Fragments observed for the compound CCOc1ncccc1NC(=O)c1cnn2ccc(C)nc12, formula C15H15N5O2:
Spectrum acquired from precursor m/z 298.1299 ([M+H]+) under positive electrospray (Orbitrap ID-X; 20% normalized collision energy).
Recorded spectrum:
160.0505 81
178.0612 100
252.0881 18
257.1285 4
270.0987 2
298.1302 15
